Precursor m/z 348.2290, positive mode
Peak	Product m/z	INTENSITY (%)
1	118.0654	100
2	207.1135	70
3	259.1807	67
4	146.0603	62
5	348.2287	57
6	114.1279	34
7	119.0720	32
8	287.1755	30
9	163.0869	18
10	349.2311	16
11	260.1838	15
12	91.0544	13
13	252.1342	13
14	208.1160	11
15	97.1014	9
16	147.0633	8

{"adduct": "[M+H]+", "candidate_formulas": "C19H29N3O3 (+2.4 ppm), C17H31F2N3S (+3.0 ppm), C9H27F2N9O3 (+3.5 ppm); 19 CHNOPSFCl formulas within 10 ppm", "formula": "C19H29N3O3", "fragments": "259.1807 C16H23N2O+, 207.1135 C11H15N2O2+, 118.0654 C8H8N+", "groups": "amide, alcohol, aniline nitrogen, benzene ring", "smiles": "CC1CCC(NC(=O)CNc2ccc(CC(=O)NCCO)cc2)CC1", "instrument": "Bruker timsTOF Pro 2", "collision_energy": "stepped 20/40/60 eV", "ccs": "200.7"}
